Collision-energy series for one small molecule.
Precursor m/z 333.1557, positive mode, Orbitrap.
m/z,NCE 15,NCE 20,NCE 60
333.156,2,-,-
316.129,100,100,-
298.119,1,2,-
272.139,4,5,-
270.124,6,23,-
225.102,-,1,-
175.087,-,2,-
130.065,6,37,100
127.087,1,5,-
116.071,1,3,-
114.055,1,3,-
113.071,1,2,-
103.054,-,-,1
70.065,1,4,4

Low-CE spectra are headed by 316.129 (C16H18N3O4+); high-CE spectra are headed by 130.065 (C9H8N+).
adduct: [M+H]+
formula: C16H20N4O4
class: Amino acids, peptides, and analogues
smiles: C(CNC(N)=O)CC(NC(=O)Cn1ccc2ccccc21)C(=O)O
name: EiM08-11096
